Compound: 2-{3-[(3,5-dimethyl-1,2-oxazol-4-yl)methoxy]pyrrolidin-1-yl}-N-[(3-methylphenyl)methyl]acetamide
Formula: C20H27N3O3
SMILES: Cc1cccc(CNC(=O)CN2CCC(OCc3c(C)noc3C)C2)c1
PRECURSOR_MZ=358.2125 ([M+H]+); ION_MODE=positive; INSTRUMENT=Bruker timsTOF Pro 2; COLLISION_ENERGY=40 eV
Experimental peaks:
m_z <- c(68.050, 82.066, 98.061, 100.076, 105.071, 110.061, 126.056, 209.130, 249.161)
ab <- c(35, 4, 14, 100, 30, 80, 3, 4, 6)
annotation <- c("C4H6N+", "C5H8N+", "C5H8NO+", "C5H10NO+", "C8H9+", "C6H8NO+", "C6H8NO2+", "C11H17N2O2+", "C14H21N2O2+")
CCS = 193.7
